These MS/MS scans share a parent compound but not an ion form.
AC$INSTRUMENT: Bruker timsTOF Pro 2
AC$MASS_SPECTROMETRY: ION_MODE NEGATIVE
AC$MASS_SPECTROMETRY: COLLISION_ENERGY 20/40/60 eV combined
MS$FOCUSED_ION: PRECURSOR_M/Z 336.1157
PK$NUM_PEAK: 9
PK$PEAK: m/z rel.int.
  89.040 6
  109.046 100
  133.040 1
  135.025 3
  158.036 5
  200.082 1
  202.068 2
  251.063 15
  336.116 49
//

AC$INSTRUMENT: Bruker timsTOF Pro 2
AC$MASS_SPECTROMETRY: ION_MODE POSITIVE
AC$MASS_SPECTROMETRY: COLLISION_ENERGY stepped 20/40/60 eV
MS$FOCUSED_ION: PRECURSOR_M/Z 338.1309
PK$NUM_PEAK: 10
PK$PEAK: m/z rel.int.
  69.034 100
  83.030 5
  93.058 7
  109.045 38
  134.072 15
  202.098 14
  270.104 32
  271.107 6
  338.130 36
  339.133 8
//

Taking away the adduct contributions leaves 337.1230 from 336.1157 as [M-H]-, 337.1236 from 338.1309 as [M+H]+.
FORMULA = C19H16FN3O2
FRAGMENTS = from the [M-H]- precursor, 158.036 C8H4N3O-; 109.046 C7H6F-; 89.040 C7H5-
NAME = N-[3-(5-cyclopropyl-1,2,4-oxadiazol-3-yl)phenyl]-2-(3-fluorophenyl)acetamide
SMILES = O=C(Cc1cccc(F)c1)Nc1cccc(-c2noc(C3CC3)n2)c1
